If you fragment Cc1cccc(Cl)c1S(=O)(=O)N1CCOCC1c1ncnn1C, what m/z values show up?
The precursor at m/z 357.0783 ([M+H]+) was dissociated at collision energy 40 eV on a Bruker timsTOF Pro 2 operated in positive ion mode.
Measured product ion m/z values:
84.045:541 84.056:370 89.039:36 109.011:53 110.019:39 110.072:105 123.067:40 125.016:999 126.067:83 141.011:53 144.988:216 153.022:90 172.983:266 188.978:225 190.993:22 274.031:82
Collision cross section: 170.7
